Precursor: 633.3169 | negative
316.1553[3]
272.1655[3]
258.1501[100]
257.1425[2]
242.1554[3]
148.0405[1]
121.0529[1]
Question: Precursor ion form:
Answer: [2M-H]-
Question: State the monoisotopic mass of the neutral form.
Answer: 317.1627
Question: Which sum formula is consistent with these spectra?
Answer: C18H23NO4
Question: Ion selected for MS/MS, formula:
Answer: C36H45N2O8-
Question: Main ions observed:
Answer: 316.1553 C18H22NO4-; 272.1655 C17H22NO2-; 258.1501 C16H20NO2-
Question: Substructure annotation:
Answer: carboxylic acid; amide; benzene ring
Question: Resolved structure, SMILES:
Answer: CC1=CCC(C)(C(=O)Nc2ccc(OCC(=O)O)cc2C)CC1
Question: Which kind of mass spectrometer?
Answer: Bruker timsTOF Pro 2
Question: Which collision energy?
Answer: 60 eV
Question: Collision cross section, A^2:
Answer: 246.8
